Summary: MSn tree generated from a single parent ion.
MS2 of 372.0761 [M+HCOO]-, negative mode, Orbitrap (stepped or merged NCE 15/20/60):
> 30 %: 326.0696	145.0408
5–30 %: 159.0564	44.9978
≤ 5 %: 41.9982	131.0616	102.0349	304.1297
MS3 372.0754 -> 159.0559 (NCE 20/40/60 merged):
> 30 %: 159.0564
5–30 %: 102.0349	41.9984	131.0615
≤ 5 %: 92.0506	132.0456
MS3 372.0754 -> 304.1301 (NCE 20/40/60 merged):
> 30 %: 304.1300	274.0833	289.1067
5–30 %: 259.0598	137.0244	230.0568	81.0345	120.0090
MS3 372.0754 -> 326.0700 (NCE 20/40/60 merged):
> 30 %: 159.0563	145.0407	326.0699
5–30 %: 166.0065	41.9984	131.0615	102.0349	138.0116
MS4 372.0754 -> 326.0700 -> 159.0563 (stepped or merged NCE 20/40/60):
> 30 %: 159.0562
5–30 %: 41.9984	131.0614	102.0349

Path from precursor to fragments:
C18H15ClN3O4- -(C9H8ClNO3)-> C9H7N2O-
C18H15ClN3O4- -(CH2O2)-> C17H13ClN3O2- -(C8H6ClNO)-> C9H7N2O-
Question: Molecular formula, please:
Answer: C17H14ClN3O2
Question: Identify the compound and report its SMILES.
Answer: O=C(Cn1cnc2ccccc2c1=O)NCc1ccc(Cl)cc1
Question: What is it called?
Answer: N-(4-chlorobenzyl)-2-(4-oxo-3(4H)-quinazolinyl)acetamide
